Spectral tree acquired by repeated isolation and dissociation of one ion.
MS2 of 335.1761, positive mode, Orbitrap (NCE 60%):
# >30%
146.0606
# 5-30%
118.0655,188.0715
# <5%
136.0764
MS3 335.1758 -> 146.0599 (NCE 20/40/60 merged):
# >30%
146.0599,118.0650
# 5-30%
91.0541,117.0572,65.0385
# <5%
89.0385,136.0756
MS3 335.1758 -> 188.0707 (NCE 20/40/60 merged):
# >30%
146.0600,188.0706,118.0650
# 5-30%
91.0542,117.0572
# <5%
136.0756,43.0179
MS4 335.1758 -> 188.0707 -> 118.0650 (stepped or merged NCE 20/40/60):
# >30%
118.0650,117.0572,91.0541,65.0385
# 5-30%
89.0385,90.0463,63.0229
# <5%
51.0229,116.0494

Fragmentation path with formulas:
C21H23N2O2+ -(C12H15NO)-> C9H8NO+
C21H23N2O2+ -(C10H13N)-> C11H10NO2+ -(C3H2O2)-> C8H8N+
Q: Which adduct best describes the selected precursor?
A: [M+H-H2O]+
Q: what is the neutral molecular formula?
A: C21H24N2O3
Q: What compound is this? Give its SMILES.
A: CC(=O)N1CCc2cc(C(=O)NCC(O)c3cc(C)cc(C)c3)ccc21
